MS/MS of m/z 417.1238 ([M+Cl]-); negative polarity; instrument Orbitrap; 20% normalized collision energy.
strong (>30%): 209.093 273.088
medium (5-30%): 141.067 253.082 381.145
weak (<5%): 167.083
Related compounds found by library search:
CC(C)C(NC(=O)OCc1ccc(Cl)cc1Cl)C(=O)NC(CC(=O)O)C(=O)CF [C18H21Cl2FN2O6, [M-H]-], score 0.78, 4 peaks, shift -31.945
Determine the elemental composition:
C18H23FN2O6
Fragment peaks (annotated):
381.145 C18H22FN2O6-, 273.088 C14H13N2O4-, 253.082 C11H13N2O5-, 209.093 C10H13N2O3-, 141.067 C6H9N2O2-
Structure, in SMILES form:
CC(C)C(NC(=O)OCc1ccccc1)C(=O)NC(CC(=O)O)C(=O)CF
